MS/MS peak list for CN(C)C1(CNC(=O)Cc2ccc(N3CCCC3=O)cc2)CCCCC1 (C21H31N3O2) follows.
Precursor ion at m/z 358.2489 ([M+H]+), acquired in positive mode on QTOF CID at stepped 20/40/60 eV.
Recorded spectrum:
tall:
112.1128 [C7H14N+] 174.0920 [C11H12NO+] 202.0867 [C12H12NO2+] 313.1913 [C19H25N2O2+] 358.2496 [C21H32N3O2+]
medium:
95.0862 [C7H11+] 106.0657 [C7H8N+] 219.1130 [C12H15N2O2+]
short:
67.0545 [C5H7+] 131.0863 [C10H11+] 146.0966 [C10H12N+] 231.1126 [C13H15N2O2+]
Collision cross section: 187.4
